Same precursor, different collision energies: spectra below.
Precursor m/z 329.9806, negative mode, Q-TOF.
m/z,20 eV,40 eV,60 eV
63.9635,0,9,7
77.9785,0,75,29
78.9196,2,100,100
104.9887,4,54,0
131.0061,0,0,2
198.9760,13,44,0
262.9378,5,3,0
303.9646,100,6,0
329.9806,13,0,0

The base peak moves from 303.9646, C10H11BrNO3S-, at the lowest energy to 78.9196, Br-, at the highest.
adduct: [M-H]-
formula: C12H14BrNO3S
smiles: C#CC(C)NS(=O)(=O)Cc1cc(OC)ccc1Br
